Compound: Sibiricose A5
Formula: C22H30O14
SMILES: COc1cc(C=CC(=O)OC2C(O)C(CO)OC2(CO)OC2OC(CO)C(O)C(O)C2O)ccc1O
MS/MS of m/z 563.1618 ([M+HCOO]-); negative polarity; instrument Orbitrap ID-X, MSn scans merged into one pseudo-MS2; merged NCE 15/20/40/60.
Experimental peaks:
big peaks (above 30% of base peak): 160.016 [C9H4O3-], 175.039 [C10H7O3-]
mid-size peaks (5-30%): 59.013 [C2H3O2-], 71.013 [C3H3O2-], 89.024 [C3H5O3-], 101.024 [C4H5O3-], 132.021 [C8H4O2-], 134.037 [C8H6O2-], 193.050 [C10H9O4-], 517.156 [C22H29O14-]
small peaks (below 5%): 113.024 [C5H5O3-], 119.034 [C4H7O4-]
